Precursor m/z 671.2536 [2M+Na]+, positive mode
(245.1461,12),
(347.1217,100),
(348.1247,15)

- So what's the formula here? C13H22F2N2O3S
- Formula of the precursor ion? C26H44F4N4NaO6S2+
- Assigned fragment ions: 245.1461 C12H19F2N2O+
- Canonical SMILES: CC(CS(C)(=O)=O)N(C(=O)N1CCC(F)(F)CC1)C1CC1
- Which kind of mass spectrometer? Bruker timsTOF Pro 2
- Which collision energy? 40 eV
- CCS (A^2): 239.5
